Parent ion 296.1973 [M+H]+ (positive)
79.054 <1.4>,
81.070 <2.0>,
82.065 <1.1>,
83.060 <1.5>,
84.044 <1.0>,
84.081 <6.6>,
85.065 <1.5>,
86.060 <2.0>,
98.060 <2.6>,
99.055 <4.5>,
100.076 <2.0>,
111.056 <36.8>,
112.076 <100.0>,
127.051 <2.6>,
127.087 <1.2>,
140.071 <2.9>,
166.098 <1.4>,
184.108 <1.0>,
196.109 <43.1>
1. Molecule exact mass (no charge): 295.1896
2. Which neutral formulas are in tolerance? C15H25N3O3 (+1.5 ppm), C10H26ClN7O (+4.4 ppm), C8H22FN9O2 (+6.7 ppm); 14 CHNOPSFCl formulas within 10 ppm
3. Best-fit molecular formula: C15H25N3O3
4. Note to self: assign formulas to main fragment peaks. 196.109 C9H14N3O2+, 112.076 C6H10NO+, 111.056 C5H7N2O+
5. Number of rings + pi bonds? 5
6. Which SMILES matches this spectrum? n1nc(C)oc1C1CN(CCC2(OC)CCC2)CC(C)O1
7. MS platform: Bruker timsTOF Pro 2
8. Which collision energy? 40 eV
9. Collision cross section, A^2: 174.2
